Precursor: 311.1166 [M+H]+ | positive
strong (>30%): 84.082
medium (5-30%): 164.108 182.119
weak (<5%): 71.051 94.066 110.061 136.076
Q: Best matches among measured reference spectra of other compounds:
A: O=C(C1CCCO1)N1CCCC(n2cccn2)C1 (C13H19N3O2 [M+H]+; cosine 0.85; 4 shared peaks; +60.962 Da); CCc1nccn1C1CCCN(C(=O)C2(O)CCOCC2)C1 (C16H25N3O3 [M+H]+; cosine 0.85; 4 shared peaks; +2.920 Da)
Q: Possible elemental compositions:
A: C12H20ClFN2O4 (-0.8 ppm), C15H19ClN2O3 (+2.9 ppm), C10H16F6N2O2 (-7.3 ppm); 46 CHNOPSFCl formulas within 10 ppm
Q: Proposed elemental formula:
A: C15H19ClN2O3
Q: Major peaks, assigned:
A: 182.119 C10H16NO2+, 164.108 C10H14NO+, 136.076 C8H10NO+, 110.061 C6H8NO+, 84.082 C5H10N+
Q: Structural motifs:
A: amide; alcohol; pyridine; piperidine; aryl chloride
Q: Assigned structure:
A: O=C(N1CCCC(Oc2ccc(Cl)cn2)C1)C1(O)CCC1
Q: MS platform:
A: Bruker timsTOF Pro 2
Q: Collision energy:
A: 40 eV
Q: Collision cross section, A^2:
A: 168.2
